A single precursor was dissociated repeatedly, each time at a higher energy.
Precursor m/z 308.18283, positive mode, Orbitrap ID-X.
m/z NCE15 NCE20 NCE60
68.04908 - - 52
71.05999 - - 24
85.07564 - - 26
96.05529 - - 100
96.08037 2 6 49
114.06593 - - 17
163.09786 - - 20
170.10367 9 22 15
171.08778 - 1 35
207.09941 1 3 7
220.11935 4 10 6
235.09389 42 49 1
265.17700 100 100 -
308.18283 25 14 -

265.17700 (C12H21N6O+) dominates at low energy and 96.05529 (C4H6N3+) at high energy.
1. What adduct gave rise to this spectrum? [M+H]+
2. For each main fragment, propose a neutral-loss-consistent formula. 265.17700 C12H21N6O+, 235.09389 C9H11N6O2+, 220.11935 C10H14N5O+, 170.10367 C6H12N5O+, 96.08037 C6H10N+, 96.05529 C4H6N3+, 68.04908 C4H6N+
3. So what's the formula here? C13H21N7O2
4. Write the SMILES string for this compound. CCN(CC)C(=O)CN(C#N)c1nc(OC)nc(N(C)C)n1
